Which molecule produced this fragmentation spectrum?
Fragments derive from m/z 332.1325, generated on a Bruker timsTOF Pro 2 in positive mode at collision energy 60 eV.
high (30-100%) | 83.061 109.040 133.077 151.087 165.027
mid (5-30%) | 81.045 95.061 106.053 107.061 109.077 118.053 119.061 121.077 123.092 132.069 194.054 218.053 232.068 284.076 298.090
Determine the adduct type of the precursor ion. [M+H]+
Write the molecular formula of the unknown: C16H15F2N5O
Annotated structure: Cn1ccnc1C1OCCC1Nc1ncnc2cc(F)c(F)cc12
